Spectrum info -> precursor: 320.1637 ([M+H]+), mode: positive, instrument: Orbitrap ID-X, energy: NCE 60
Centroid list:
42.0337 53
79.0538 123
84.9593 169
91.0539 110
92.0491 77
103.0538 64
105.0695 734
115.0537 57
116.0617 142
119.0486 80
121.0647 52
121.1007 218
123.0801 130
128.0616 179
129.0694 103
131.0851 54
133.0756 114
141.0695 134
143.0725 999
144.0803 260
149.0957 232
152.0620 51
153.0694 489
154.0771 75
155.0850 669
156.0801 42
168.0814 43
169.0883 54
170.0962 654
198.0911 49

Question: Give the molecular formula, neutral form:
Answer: C21H21NO2
Question: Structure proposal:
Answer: Cc1ccc(OC(C)C(=O)Nc2ccc3ccccc3c2)c(C)c1
